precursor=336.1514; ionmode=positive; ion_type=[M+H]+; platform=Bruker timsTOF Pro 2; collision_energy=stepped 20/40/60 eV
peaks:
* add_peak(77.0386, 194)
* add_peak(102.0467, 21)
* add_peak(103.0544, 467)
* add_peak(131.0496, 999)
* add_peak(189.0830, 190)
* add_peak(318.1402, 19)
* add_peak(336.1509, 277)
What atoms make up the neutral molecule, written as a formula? C20H18FN3O. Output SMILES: C=Cc1ccc(C(=O)NCCc2ccn(-c3ccc(F)cc3)n2)cc1.
